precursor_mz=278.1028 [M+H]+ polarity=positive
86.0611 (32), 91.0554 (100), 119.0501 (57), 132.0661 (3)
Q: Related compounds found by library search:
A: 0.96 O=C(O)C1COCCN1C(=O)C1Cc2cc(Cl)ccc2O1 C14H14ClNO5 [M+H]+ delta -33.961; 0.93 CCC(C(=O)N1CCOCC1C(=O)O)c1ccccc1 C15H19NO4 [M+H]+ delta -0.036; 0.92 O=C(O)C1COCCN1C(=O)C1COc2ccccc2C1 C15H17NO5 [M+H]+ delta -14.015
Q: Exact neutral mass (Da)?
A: 277.0950
Q: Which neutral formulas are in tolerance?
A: C6H17ClFN5O4 (+0.8 ppm), C14H15NO5 (+1.8 ppm), C9H16ClF4N3 (-4.9 ppm), C7H18ClF2N5S (+5.7 ppm); 21 CHNOPSFCl formulas within 10 ppm
Q: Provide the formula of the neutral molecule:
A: C14H15NO5
Q: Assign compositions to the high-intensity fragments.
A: 119.0501 C8H7O+, 91.0554 C7H7+, 86.0611 C4H8NO+
Q: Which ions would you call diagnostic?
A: 91.0554 = benzyl/tropylium
Q: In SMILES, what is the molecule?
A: O=C(O)C1COCCN1C(=O)C1Cc2ccccc2O1
Q: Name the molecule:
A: 4-(2,3-dihydro-1-benzofuran-2-carbonyl)morpholine-3-carboxylic acid
Q: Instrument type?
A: Bruker timsTOF Pro 2
Q: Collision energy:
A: 40 eV
Q: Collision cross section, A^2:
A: 159.7
